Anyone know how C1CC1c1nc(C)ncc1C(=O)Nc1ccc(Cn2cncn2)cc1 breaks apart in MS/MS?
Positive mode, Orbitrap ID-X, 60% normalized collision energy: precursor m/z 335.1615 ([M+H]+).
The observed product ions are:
161.0709 100
160.0630 3
134.0598 12
133.0758 67
132.0680 10
120.0442 35
110.0598 13
106.0648 46
93.0332 17
92.0492 58
65.0383 43
53.0020 5
